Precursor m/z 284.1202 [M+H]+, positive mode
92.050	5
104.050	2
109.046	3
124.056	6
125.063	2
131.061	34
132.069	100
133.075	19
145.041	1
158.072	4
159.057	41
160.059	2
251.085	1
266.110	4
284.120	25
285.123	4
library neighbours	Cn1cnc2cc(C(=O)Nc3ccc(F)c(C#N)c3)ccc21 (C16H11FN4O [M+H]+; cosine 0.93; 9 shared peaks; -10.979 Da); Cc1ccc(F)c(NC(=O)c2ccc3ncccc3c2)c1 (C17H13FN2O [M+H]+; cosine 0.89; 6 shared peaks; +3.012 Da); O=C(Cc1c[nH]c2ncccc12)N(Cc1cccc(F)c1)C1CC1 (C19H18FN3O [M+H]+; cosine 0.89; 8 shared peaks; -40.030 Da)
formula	C16H14FN3O
fragments	266.110 C16H13FN3+, 159.057 C9H7N2O+, 158.072 C9H8N3+, 132.069 C8H8N2+, 131.061 C8H7N2+, 124.056 C7H7FN+, 109.046 C7H6F+
diagnostic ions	109.046 = fluorobenzyl
smiles	Cc1ccc(F)cc1NC(=O)c1ccc2c(c1)ncn2C
instrument	Bruker timsTOF Pro 2
collision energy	40 eV
ccs	172.7
